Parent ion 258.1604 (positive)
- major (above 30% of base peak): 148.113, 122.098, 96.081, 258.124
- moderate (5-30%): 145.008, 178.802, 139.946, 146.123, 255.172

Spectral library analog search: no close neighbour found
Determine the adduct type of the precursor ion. [M+H-H2O]+
Identify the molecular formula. C15H21N3O2
Assigned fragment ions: 148.113 C10H14N+; 122.098 C8H12N+; 96.081 C6H10N+
Please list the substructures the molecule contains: alcohol; tertiary amine; piperidine; alkyne
Enter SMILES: CC#CCN1CCCC(O)(Cc2nc(C3CC3)no2)C1
Instrument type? Bruker timsTOF Pro 2
Energy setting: stepped 20/40/60 eV
CCS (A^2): 159.6
